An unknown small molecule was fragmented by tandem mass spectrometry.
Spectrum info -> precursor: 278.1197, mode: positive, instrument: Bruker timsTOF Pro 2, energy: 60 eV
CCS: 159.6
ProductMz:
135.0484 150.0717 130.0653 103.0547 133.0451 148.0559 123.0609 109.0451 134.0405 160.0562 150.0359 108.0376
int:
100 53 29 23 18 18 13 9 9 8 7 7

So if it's [M+H]+, the molecule itself is 278.1197 - 1.0073 = 277.1124 Da.
Formula: C15H16FNO3, +3.6 ppm, RDBE 8 (one of 21 candidates at 10 ppm).
Top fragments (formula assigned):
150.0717 C9H9FN+, loss of C6H8O3
135.0484 C8H6FN+, loss of C7H11O3
133.0451 C9H6F+, loss of C6H11NO3
130.0653 C9H8N+, loss of C6H9FO3
103.0547 C8H7+, loss of C7H10FNO3
The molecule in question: 1-cyclobutanecarbonyl-6-fluoro-1,2,3,4-tetrahydroquinoline-3-carboxylic acid (C15H16FNO3), SMILES O=C(O)C1Cc2cc(F)ccc2N(C(=O)C2CCC2)C1.
